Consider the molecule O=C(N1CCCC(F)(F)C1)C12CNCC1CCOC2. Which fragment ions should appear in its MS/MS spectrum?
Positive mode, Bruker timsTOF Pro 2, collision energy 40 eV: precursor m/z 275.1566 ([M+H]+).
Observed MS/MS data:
strong (>30%): 82.066 [C5H8N+] 97.065 [C6H9O+] 125.060 [C7H9O2+] 126.092 [C7H12NO+] 154.087 [C8H12NO2+]
medium (5-30%): 77.039 [C6H5+] 79.055 [C6H7+] 81.070 [C6H9+] 94.066 95.050 96.081 [C6H10N+] 108.081 [C7H10N+] 110.060 [C6H8NO+]
weak (<5%): 80.050 [C5H6N+] 93.058 [C6H7N+] 98.097 [C6H12N+] 106.065 [C7H8N+] 122.079 [C5H10F2N+] 136.076
Collision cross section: 159.1
